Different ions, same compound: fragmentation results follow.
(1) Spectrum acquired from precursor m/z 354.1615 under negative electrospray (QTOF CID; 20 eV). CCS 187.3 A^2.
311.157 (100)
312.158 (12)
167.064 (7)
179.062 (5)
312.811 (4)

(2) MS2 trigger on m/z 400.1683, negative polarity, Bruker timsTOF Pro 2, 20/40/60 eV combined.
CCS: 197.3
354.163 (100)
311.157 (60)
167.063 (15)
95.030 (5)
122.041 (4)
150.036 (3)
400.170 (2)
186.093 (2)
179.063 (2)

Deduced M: 355.1688 from 354.1615 as [M-H]-, 355.1701 from 400.1683 as [M+HCOO]-.
1. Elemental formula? C20H22FN3O2
2. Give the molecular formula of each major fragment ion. from the [M+HCOO]- precursor, 354.163 C20H21FN3O2-; 311.157 C19H20FN2O-; 167.063 C8H8FN2O-; 122.041 C7H5FN-; 95.030 C6H4F-
3. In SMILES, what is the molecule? Cc1ccccc1C1(CNC(=O)NC(C(N)=O)c2ccc(F)cc2)CC1
4. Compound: 2-(4-fluorophenyl)-2-[({[1-(2-methylphenyl)cyclopropyl]methyl}carbamoyl)amino]acetamide
